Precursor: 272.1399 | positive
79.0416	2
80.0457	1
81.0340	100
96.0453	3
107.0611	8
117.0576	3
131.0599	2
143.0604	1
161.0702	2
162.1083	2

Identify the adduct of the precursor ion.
[M+H]+
Formula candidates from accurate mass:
C15H17N3O2 (+2.0 ppm), C12H18FN3O3 (-2.2 ppm), C11H23ClFNO3 (-8.9 ppm); 18 CHNOPSFCl formulas within 10 ppm
Assigned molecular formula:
C15H17N3O2
Write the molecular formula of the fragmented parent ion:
C15H18N3O2+
Product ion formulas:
107.0611 C6H7N2+; 81.0340 C5H5O+
Any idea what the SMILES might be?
O=C1C(NCc2ccco2)CCCN1c1cccnc1
Instrument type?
Bruker timsTOF Pro 2
Which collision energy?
60 eV
